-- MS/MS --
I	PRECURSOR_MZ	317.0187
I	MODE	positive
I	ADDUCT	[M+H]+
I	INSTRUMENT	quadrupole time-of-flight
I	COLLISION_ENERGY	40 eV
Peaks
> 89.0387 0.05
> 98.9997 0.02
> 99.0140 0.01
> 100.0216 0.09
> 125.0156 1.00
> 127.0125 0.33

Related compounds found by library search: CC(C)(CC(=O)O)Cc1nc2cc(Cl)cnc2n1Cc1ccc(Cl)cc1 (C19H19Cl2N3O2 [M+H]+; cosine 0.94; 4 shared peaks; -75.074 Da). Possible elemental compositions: C14H8ClF3O3 (+0.1 ppm), C12H13ClN2O2S2 (+2.3 ppm), C15H9O6P (-7.1 ppm); 95 CHNOPSFCl formulas within 10 ppm. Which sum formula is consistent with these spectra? C12H13ClN2O2S2. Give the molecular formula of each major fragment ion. 125.0156 C7H6Cl+; 100.0216 C4H6NS+; 89.0387 C7H5+. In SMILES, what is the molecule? O=S(=O)(Cc1ccccc1Cl)NCCc1nccs1. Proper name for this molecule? 1-(2-chlorophenyl)-N-[2-(1,3-thiazol-2-yl)ethyl]methanesulfonamide.
